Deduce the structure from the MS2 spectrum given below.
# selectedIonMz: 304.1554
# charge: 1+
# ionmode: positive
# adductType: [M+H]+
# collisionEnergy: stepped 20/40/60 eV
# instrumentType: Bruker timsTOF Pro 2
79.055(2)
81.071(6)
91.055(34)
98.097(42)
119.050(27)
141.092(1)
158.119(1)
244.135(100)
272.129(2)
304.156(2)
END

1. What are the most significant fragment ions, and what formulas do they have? 244.135 C15H18NO2+, 119.050 C8H7O+, 98.097 C6H12N+, 91.055 C7H7+, 81.071 C6H9+
2. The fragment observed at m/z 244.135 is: C15H18NO2+
3. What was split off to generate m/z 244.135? C2H4O2
4. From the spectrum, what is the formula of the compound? C17H21NO4
5. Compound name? methyl 1-(2,3-dihydro-1-benzofuran-2-amido)cyclohexane-1-carboxylate
6. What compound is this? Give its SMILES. COC(=O)C1(NC(=O)C2Cc3ccccc3O2)CCCCC1
